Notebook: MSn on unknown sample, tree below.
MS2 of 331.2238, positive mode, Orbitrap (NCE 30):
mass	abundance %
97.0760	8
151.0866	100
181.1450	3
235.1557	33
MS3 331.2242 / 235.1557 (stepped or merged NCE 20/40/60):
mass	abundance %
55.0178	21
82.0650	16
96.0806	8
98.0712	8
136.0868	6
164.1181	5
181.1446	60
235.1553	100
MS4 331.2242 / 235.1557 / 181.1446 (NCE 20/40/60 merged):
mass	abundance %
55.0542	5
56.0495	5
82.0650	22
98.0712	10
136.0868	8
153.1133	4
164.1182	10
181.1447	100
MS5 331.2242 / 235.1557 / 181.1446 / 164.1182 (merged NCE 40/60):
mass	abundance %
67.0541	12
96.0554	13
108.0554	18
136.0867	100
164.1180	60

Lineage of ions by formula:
C17H27N6O+, minus C5H8N2 gives C12H19N4O+, minus C3H2O gives C9H17N4+, minus H3N gives C9H14N3+
Q: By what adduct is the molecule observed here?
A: [M+H]+
Q: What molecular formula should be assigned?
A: C17H26N6O
Q: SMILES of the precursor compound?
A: CCn1cnnc1C1CCN(C(=O)CCn2nc(C)cc2C)CC1
Q: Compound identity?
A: 3-(3,5-DIMETHYL-1H-PYRAZOL-1-YL)-1-[4-(4-ETHYL-4H-1,2,4-TRIAZOL-3-YL)PIPERIDIN-1-YL]PROPAN-1-ONE
